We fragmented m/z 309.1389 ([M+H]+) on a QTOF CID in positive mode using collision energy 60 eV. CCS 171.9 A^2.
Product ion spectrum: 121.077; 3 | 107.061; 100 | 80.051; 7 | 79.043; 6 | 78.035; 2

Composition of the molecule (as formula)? C14H20N4O2S
Give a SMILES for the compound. CCN(c1cccnc1)S(=O)(=O)c1c(C)nn(CC)c1C
